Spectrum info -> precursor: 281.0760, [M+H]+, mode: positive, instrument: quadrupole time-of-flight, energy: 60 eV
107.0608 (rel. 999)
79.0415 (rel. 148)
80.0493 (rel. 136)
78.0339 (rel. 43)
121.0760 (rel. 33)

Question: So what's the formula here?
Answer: C13H13FN2O2S
Question: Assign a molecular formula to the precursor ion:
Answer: C13H14FN2O2S+
Question: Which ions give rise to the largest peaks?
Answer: 121.0760 C7H9N2+, 107.0608 C6H7N2+, 80.0493 C5H6N+, 79.0415 C5H5N+, 78.0339 C5H4N+
Question: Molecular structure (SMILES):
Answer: CCN(c1ccncc1)S(=O)(=O)c1ccccc1F
